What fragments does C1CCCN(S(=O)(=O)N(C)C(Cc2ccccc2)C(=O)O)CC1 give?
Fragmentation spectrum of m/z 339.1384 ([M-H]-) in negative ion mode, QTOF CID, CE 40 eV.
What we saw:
191.087 : 69
162.060 : 100
147.045 : 7
109.007 : 5
103.055 : 14
93.996 : 5
92.989 : 8
64.971 : 26
63.963 : 42
CCS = 178.8
